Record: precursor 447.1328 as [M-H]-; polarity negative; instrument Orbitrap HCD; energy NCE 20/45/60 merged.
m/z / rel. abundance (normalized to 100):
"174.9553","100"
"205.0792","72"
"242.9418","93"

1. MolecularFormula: C21H25FN4O2S2
2. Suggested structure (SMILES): Cc1[nH]nc(-c2c(C)sc(C)c2S(=O)(=O)N2CCN(c3ccccc3F)CC2)c1C
3. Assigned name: 1-{[4-(3,4-DIMETHYL-1H-PYRAZOL-5-YL)-2,5-DIMETHYLTHIOPHEN-3-YL]SULFONYL}-4-(2-FLUOROPHENYL)PIPERAZINE
